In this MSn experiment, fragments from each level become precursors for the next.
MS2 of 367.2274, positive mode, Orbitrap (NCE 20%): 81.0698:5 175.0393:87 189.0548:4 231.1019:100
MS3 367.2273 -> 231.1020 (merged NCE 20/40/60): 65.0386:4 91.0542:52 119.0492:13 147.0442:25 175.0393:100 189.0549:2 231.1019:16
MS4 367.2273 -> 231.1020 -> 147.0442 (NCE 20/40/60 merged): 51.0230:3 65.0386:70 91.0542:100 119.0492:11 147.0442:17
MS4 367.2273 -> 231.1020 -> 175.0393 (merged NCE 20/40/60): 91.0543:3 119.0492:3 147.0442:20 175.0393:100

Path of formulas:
C24H31O3+ -(C10H16)-> C14H15O3+ -(C5H8O)-> C9H7O2+
C24H31O3+ -(C10H16)-> C14H15O3+ -(C4H8)-> C10H7O3+
Q: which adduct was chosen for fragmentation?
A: [M+H]+
Q: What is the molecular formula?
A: C24H30O3
Q: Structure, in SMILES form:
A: CC(C)=CCCC(C)=CCOc1ccc2ccc(=O)oc2c1CC=C(C)C
Q: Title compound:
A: O-geranylosthenol
Q: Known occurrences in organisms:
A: Casimiroa greggii
